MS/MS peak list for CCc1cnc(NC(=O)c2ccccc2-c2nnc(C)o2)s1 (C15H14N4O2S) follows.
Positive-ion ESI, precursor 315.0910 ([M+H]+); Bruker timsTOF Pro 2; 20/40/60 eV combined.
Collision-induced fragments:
315.091 | 15 C15H15N4O2S+
273.081 | 6 C13H13N4OS+
187.052 | 100 C10H7N2O2+
160.040 | 5
146.024 | 6
130.030 | 16 C8H4NO+
105.034 | 13 C7H5O+
102.035 | 3 C7H4N+
90.034 | 18 C6H4N+
Ion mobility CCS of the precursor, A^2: 168.6
